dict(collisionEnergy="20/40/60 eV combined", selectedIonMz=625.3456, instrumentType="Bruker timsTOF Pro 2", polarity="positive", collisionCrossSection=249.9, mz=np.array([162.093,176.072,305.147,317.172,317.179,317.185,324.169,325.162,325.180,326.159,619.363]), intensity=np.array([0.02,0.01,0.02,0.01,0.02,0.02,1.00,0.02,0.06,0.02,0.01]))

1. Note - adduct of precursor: [2M+Na]+
2. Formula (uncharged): C17H23N3O2
3. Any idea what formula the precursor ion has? C34H46N6NaO4+
4. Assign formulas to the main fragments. 324.169 C17H23N3NaO2+
5. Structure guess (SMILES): O=C(CC1CCCC1)Nc1ccccc1CN1CCNC1=O
